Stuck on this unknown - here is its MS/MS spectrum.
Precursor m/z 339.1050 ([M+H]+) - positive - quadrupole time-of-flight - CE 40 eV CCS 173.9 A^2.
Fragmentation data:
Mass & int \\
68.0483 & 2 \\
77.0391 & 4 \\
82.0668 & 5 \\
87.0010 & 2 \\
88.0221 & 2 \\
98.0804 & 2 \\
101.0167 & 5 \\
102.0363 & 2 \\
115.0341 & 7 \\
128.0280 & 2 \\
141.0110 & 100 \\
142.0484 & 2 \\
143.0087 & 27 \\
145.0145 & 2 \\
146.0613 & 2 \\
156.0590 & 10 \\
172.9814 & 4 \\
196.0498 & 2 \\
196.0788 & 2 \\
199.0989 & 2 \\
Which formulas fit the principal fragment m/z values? 156.0590 C6H10N3S+, 101.0167 C3H5N2S+, 82.0668 C5H8N+, 77.0391 C6H5+
Note: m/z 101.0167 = C3H5N2S+
Informative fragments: 77.0391 = phenyl
Identify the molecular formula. C15H19ClN4OS
Best-matching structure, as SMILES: Cc1nsc(N2CCCN(Cc3cc(O)cc(Cl)c3)CC2)n1
